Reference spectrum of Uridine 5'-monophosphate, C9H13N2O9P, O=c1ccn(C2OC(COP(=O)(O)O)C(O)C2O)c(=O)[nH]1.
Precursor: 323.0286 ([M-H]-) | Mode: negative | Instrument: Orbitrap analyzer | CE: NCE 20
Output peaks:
ProductMz	INTENSITY
78.958	0.57
96.969	0.41
111.020	0.05
138.980	0.05
147.031	0.09
150.980	0.05
192.989	0.04
211.001	0.17
280.022	0.13
323.027	1.00
